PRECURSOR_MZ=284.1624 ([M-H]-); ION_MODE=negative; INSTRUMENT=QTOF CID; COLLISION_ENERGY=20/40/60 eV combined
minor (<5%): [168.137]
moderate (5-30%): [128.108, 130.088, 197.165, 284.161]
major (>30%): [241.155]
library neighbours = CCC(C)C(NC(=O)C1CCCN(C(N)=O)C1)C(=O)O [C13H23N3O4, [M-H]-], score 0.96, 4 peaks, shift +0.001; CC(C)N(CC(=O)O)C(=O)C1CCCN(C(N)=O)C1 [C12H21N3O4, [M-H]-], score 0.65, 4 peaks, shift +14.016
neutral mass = 285.1689
formula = C13H23N3O4
fragments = 241.155 C12H21N2O3-; 197.165 C11H21N2O-; 130.088 C6H12NO2-
smiles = C1CCC(C(=O)NC(CC(C)C)C(=O)O)CN1C(N)=O
